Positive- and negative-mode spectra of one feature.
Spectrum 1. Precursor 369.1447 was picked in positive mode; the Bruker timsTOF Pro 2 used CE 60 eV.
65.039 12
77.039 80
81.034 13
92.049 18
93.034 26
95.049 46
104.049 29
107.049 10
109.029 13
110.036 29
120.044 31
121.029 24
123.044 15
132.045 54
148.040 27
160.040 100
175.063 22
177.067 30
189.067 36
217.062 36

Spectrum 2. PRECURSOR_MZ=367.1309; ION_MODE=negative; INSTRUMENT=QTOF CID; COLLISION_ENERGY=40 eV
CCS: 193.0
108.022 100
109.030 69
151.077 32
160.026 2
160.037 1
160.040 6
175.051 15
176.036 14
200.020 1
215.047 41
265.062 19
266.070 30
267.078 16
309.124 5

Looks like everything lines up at 368.1374 from 369.1447 as [M+H]+, 368.1382 from 367.1309 as [M-H]- neutral.
Formula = C20H20N2O5
Fragments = from the [M+H]+ precursor, 189.067 C10H9N2O2+; 160.040 C9H6NO2+; 132.045 C8H6NO+; 95.049 C6H7O+; 77.039 C6H5+
Smiles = CCCOc1ccccc1OCC(=O)Nc1ccc2c(c1)C(=O)N(C)C2=O
Name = N-(2-methyl-1,3-dioxo-2,3-dihydro-1H-isoindol-5-yl)-2-(2-propoxyphenoxy)acetamide
